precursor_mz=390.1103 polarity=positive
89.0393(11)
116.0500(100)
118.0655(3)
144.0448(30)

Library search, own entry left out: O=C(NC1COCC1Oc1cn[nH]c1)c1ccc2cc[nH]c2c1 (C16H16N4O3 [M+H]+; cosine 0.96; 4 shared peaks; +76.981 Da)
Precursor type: [M+H]+
Give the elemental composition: C16H18F3N3O3S
Fragment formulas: 144.0448 C9H6NO+; 118.0655 C8H8N+; 116.0500 C8H6N+
Structure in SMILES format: O=C(NCC1CCN(S(=O)(=O)C(F)(F)F)CC1)c1cccc2cc[nH]c12
Which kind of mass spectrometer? Bruker timsTOF Pro 2
Collision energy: 60 eV
Collision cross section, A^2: 181.9
